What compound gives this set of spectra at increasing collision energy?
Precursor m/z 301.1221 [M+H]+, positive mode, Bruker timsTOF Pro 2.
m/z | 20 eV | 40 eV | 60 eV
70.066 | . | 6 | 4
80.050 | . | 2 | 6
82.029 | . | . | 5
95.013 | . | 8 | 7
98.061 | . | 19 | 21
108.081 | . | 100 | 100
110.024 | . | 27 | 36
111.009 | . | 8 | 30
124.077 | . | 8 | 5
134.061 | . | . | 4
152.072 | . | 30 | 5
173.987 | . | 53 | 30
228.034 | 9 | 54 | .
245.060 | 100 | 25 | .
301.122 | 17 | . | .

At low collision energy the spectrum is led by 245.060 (C9H13N2O4S+); at high energy, 108.081 (C7H10N+) takes over.
{"fragments": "245.060 C9H13N2O4S+; 228.034 C9H10NO4S+; 173.987 C5H4NO4S+; 152.072 C8H10NO2+; 110.024 C5H4NO2+; 108.081 C7H10N+; 98.061 C5H8NO+", "formula": "C13H20N2O4S", "smiles": "O=S(=O)(NC(C)(C)C)c1ccc(C(=O)N2CCCC2)o1"}
